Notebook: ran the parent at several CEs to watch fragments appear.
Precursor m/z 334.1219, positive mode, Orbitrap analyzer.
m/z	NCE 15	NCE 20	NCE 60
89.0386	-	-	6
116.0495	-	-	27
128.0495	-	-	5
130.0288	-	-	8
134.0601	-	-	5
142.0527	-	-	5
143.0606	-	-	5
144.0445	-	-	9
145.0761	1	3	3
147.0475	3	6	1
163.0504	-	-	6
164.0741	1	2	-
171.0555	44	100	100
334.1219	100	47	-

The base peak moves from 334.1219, C16H20N3O3S+, at the lowest energy to 171.0555, C10H7N2O+, at the highest.
1. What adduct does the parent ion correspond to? [M+H]+
2. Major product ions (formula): 171.0555 C10H7N2O+
3. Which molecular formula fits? C16H19N3O3S
4. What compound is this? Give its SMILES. O=C(NCC1CCCS(=O)(=O)C1)c1ccnn1-c1ccccc1
